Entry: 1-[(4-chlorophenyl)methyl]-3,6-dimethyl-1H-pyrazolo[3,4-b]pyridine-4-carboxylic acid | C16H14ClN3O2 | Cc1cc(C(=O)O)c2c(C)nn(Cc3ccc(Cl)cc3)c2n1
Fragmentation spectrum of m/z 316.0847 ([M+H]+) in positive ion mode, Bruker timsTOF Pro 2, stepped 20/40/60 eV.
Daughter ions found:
89.0395[9] [C7H5+]
99.0004[6]
125.0162[100] [C7H6Cl+]
204.0777[13] [C10H10N3O2+]
280.1092[6] [C16H14N3O2+]
316.0853[85] [C16H15ClN3O2+]
